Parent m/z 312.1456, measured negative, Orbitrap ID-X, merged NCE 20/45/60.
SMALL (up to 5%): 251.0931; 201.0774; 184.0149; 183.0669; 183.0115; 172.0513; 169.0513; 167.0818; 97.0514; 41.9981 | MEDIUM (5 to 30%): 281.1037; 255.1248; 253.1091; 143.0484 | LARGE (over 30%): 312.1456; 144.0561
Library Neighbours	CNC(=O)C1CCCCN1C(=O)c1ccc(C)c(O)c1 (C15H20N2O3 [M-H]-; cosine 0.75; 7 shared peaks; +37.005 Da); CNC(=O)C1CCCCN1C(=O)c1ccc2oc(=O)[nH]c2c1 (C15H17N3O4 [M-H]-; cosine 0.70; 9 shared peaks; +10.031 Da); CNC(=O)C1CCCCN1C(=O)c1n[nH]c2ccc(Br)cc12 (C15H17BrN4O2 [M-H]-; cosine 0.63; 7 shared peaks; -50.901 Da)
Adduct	[M-H]-
Candidate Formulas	C11H19F4N5O (+1.0 ppm), C16H27NOS2 (-1.7 ppm), C12H24FNO7 (-2.6 ppm), C16H19N5O2 (-3.2 ppm), C9H24N5O5P (+4.4 ppm); 13 CHNOPSFCl formulas within 5 ppm
Formula	C16H19N5O2
Fragments	281.1037 C15H13N4O2-, 255.1248 C14H15N4O-, 253.1091 C14H13N4O-, 201.0774 C10H9N4O-, 167.0818 C8H11N2O2-, 144.0561 C8H6N3-, 143.0484 C8H5N3-
Groups	amide, benzene ring, piperidine
Smiles	CNC(=O)C1CCCCN1C(=O)c1cccc(-c2ncn[nH]2)c1
